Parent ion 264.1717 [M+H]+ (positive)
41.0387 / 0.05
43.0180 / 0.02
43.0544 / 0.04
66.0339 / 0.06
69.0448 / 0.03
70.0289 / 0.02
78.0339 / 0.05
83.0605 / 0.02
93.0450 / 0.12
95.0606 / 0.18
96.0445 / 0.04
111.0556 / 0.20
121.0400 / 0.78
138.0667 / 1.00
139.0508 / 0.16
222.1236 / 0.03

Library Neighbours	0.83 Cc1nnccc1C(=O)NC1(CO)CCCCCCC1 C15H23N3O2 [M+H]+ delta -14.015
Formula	C14H21N3O2
Fragments	138.0667 C6H8N3O+; 121.0400 C6H5N2O+; 96.0445 C5H6NO+; 95.0606 C5H7N2+; 93.0450 C5H5N2+; 78.0339 C5H4N+; 66.0339 C4H4N+; 41.0387 C3H5+
Smiles	CC(C)Nc1ccc(C(=O)NC2(C)CCOC2)cn1
Name	N-(3-methyloxolan-3-yl)-6-[(propan-2-yl)amino]pyridine-3-carboxamide
Instrument	Orbitrap ID-X
Collision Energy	NCE 60
